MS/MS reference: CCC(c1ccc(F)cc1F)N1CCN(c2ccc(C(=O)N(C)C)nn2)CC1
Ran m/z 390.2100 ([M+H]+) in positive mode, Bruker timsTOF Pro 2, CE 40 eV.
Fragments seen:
strong (>30%): 127.0358
medium (5-30%): 155.0671 163.0894 191.0934 193.1083 317.1463 345.1525
weak (<5%): 236.1505
CCS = 199.6
